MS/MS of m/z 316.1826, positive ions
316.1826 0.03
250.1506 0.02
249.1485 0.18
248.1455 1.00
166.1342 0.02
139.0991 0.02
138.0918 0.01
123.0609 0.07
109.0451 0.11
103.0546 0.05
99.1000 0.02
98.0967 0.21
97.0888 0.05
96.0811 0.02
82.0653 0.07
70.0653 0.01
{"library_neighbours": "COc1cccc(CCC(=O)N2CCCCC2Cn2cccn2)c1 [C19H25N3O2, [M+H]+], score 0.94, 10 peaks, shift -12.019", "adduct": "[M+H]+", "candidate_formulas": "C18H22FN3O (+2.0 ppm), C8H20F3N9O (+3.3 ppm), C10H21N9O3 (-4.5 ppm), C11H27FN3O4P (+9.5 ppm); 22 CHNOPSFCl formulas within 10 ppm", "formula": "C18H22FN3O", "precursor_ion": "C18H23FN3O+", "smiles": "O=C(CCc1ccccc1F)N1CCCCC1Cn1cccn1", "name": "3-(2-fluorophenyl)-1-{2-[(1H-pyrazol-1-yl)methyl]piperidin-1-yl}propan-1-one", "instrument": "Bruker timsTOF Pro 2", "collision_energy": "20/40/60 eV combined", "ccs": "167.8"}
